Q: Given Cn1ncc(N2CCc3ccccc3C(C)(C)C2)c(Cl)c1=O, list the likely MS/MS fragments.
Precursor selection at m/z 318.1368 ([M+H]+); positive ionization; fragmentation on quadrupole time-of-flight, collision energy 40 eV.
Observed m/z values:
# > 30 %
117.0704 [C9H9+],318.1373 [C17H21ClN3O+]
# 5–30 %
172.0280 [C6H7ClN3O+],160.0280 [C5H7ClN3O+],131.0863 [C10H11+],115.0548 [C9H7+],129.0704 [C10H9+],91.0548 [C7H7+],142.0782 [C11H10+],157.1021 [C12H13+],105.0704 [C8H9+]
# ≤ 5 %
159.1177 [C12H15+],144.0942 [C11H12+],282.1607 [C17H20N3O+],262.0748 [C13H13ClN3O+],144.0089 [C5H5ClN2O+]
Ion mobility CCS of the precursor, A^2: 169.6
